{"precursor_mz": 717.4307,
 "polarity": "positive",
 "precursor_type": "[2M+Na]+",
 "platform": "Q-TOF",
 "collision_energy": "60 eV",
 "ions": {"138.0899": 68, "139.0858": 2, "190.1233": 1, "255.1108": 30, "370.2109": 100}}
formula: C19H29N3O3
fragments: 370.2109 C19H29N3NaO3+; 255.1108 C13H16N2NaO2+; 138.0899 C6H13NNaO+
name: 2-(hydroxymethyl)-N-[1-(3-methoxyphenyl)piperidin-3-yl]-3-methylpyrrolidine-1-carboxamide
smiles: COc1cccc(N2CCCC(NC(=O)N3CCC(C)C3CO)C2)c1
